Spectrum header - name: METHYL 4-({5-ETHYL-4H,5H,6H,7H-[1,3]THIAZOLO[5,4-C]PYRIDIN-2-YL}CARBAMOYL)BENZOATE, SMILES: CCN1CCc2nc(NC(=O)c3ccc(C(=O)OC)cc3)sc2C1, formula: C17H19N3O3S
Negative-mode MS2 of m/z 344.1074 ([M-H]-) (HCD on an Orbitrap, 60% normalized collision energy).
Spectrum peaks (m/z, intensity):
m/z: 50.0030, 125.0175, 126.0018, 138.0254, 150.9969, 162.9727, 165.0125, 203.0462, 228.0364, 253.0623, 287.0504
intensity: 12, 8, 9, 8, 85, 7, 16, 100, 56, 13, 39
